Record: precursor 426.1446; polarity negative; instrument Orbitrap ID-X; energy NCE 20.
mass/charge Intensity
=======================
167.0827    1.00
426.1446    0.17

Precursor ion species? [M-H]-. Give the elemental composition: C20H21F4N3O3. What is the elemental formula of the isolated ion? C20H20F4N3O3-. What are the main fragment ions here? 167.0827 C8H11N2O2-. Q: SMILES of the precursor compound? C1(c2cc(NC(=O)NCC3(c4cc(F)cc(C(F)(F)F)c4)CC3)no2)CCOCC1.
